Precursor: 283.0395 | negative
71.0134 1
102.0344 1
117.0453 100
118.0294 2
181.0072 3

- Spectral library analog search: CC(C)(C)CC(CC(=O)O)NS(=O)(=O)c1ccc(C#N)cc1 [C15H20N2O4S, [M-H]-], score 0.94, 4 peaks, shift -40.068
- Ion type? [M-H]-
- What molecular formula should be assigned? C11H12N2O5S
- Structure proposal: N#Cc1ccc(S(=O)(=O)NCCC(O)C(=O)O)cc1
- Exam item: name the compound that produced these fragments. (2S)-4-(4-cyanobenzenesulfonamido)-2-hydroxybutanoic acid
- Instrument: Orbitrap ID-X
- CE: 60% (normalized)
